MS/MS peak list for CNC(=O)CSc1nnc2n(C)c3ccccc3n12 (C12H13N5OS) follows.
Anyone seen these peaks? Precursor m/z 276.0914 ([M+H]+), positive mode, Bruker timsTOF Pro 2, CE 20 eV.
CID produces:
245.050  1.00 <C11H9N4OS+> | 276.092  0.25 <C12H14N5OS+> | 175.033  0.18 | 203.039  0.12 <C9H7N4S+> | 258.082  0.02 <C12H12N5S+>
